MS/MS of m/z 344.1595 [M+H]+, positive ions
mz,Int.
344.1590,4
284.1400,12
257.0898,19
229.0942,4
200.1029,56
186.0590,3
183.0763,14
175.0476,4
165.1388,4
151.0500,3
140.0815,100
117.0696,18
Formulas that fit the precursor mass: C15H25ClF3NO2 (-1.1 ppm), C18H21N3O4 (-2.9 ppm), C11H26N3O7P (+4.0 ppm); 24 CHNOPSFCl formulas within 5 ppm. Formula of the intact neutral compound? C18H21N3O4. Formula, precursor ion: C18H22N3O4+. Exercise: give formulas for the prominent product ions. 284.1400 C16H18N3O2+; 200.1029 C8H14N3O3+; 183.0763 C8H11N2O3+; 140.0815 C6H10N3O+; 117.0696 C9H9+. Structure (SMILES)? COC(=O)C(Cc1c[nH]n(C)c1=O)NC(=O)C1Cc2ccccc2C1. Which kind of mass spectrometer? Orbitrap ID-X. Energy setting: NCE 30.
